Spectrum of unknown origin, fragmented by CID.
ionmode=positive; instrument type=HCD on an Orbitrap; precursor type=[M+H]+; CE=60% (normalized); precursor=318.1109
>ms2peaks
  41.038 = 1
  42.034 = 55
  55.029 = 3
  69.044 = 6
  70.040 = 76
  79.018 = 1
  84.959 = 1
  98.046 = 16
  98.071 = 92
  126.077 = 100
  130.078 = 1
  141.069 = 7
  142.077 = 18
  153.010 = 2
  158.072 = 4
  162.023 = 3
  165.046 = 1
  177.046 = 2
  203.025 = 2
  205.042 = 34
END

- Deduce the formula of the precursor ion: C15H17ClN5O+
- Major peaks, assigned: 205.042 C12H10ClO+; 142.077 C11H10+; 141.069 C11H9+; 126.077 C4H8N5+; 98.046 C2H4N5+
- Fragment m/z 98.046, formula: C2H4N5+
- Proposed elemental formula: C15H16ClN5O
- Substructures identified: aniline nitrogen, benzene ring, furan, aryl chloride
- Identify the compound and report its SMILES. o1c(CNc2nnn(CC)n2)ccc1-c1cccc(Cl)c1C
